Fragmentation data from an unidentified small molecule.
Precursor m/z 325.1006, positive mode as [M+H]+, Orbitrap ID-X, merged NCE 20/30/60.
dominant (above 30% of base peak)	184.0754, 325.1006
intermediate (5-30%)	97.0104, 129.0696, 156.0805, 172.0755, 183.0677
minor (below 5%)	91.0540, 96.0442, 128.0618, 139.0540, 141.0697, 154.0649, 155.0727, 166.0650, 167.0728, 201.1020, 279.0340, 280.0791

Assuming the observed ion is [M+H]+, M is 325.1006 - 1.0073 = 324.0933 Da.
Tolerance 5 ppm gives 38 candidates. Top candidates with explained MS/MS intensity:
C9H18FN6O2PS -0.1 ppm, 100%
C18H16N2O2S +0.2 ppm, 100%
C8H14F2N8O2S +1.5 ppm, 99%
Result: C18H16N2O2S (+0.2 ppm, RDBE 12). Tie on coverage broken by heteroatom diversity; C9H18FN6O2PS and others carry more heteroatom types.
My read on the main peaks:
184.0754 C12H10NO+, loss of C6H7NOS
183.0677 C12H9NO+, loss of C6H8NOS
172.0755 C11H10NO+, loss of C7H7NOS
166.0650 C12H8N+, loss of C6H9NO2S
156.0805 C11H10N+, loss of C7H7NO2S
97.0104 C5H5S+, loss of C13H12N2O2
96.0442 C5H6NO+, loss of C13H11NOS
Fragmentation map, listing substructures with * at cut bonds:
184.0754 *Cc1cccnc1Oc1ccccc1
183.0677 *Cc1cccnc1Oc1ccccc1
172.0755 *c1cccnc1Oc1ccccc1
97.0104 *Cc1ccsc1
The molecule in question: N-[(2-PHENOXYPYRIDIN-3-YL)METHYL]-2-(THIOPHEN-3-YL)ACETAMIDE (C18H16N2O2S), SMILES O=C(Cc1ccsc1)NCc1cccnc1Oc1ccccc1.
Isomers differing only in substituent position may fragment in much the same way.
